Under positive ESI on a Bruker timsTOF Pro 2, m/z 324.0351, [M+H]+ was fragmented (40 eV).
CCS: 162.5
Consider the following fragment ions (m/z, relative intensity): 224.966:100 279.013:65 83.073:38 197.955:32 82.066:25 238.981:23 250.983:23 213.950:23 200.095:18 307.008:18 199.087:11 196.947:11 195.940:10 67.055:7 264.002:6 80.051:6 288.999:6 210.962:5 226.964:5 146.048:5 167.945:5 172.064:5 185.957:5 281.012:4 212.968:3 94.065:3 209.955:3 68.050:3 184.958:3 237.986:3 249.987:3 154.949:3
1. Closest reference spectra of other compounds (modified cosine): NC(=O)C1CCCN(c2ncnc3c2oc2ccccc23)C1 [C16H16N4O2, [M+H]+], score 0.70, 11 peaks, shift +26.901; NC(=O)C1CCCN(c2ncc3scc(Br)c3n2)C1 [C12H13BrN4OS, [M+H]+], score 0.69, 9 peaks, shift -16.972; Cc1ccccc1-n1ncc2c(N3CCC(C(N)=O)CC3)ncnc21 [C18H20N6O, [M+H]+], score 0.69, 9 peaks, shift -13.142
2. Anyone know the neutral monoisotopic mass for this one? 323.0269
3. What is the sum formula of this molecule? C13H14BrN3O2
4. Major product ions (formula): 279.013 C12H12BrN2O+, 224.966 C8H6BrN2O+, 197.955 C7H5BrNO+, 83.073 C5H9N+, 82.066 C5H8N+
5. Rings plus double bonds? 8
6. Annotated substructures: amide, benzene ring, piperidine, aryl bromide
7. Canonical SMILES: NC(=O)C1CCCN(c2noc3ccc(Br)cc23)C1
8. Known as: 1-(5-bromo-1,2-benzoxazol-3-yl)piperidine-3-carboxamide
